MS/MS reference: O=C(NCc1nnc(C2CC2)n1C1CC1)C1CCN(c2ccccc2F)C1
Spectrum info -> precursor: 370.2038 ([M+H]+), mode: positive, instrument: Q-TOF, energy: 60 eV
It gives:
93.0457 : 5 / 94.0665 : 5
95.0300 : 14 = C6H4F+ / 102.0349 : 4
109.0462 : 5 = C7H6F+ / 110.0718 : 10 = C5H8N3+
121.0643 : 4 / 122.0412 : 100 = C7H5FN+
122.0721 : 9 / 124.0569 : 6 = C7H7FN+
134.0726 : 6 / 136.0565 : 5 = C8H7FN+
137.0836 : 5 / 148.0568 : 7 = C9H7FN+
149.0644 : 5 = C9H8FN+ / 150.1036 : 16
162.0724 : 26 = C10H9FN+ / 162.1036 : 24
164.0878 : 77 = C10H11FN+ / 179.1292 : 6 = C9H15N4+
CCS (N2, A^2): 187.2
